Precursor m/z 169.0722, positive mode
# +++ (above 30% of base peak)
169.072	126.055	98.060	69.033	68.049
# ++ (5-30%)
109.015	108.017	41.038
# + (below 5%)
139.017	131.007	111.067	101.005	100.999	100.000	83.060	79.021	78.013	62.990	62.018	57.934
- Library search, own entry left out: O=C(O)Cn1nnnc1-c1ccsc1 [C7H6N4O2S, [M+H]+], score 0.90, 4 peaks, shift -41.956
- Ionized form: [M+H]+
- Enter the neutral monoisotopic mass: 168.0647
- Possible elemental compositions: C6H8N4O2 (+1.2 ppm)
- So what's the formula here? C6H8N4O2
- Output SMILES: O=C(O)Cn1nnnc1C1CC1
- Which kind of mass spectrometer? Orbitrap ID-X
- CE: NCE 20/30/60 merged
